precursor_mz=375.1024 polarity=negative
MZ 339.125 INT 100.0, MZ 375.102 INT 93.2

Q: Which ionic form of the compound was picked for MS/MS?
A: [M+Cl]-
Q: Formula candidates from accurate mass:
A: C14H22F2O7 (-1.1 ppm), C18H17FN4O2 (-1.6 ppm), C13H17F5N4O (+2.2 ppm), C13H26ClN2O4P (+3.3 ppm), C12H23Cl2FN6 (-4.5 ppm); 32 CHNOPSFCl formulas within 5 ppm
Q: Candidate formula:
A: C18H17FN4O2
Q: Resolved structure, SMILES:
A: O=C(NCCc1coc(-c2ccc(F)cc2)n1)c1n[nH]c2c1CCC2
Q: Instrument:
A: Orbitrap ID-X
Q: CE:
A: 15% (normalized)
